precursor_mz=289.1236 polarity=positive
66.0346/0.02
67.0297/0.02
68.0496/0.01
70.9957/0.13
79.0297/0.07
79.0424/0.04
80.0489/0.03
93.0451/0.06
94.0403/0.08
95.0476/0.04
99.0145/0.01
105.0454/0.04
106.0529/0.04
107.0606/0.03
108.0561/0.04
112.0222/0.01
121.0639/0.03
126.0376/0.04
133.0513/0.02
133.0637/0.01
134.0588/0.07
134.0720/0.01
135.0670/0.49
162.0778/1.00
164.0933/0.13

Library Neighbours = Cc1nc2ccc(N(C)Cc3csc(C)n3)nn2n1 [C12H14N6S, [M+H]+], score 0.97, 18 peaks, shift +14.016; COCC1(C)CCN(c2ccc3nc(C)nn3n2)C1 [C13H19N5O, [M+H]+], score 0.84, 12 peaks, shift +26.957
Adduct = [M+H]+
Formula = C13H16N6S
Fragments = 164.0933 C7H10N5+; 162.0778 C7H8N5+; 135.0670 C6H7N4+
Name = N-[(2-ethyl-1,3-thiazol-4-yl)methyl]-N,2-dimethyl-[1,2,4]triazolo[1,5-b]pyridazin-6-amine
Smiles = CCc1nc(CN(C)c2ccc3nc(C)nn3n2)cs1
Instrument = Bruker timsTOF Pro 2
Collision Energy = 60 eV
Ccs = 168.5
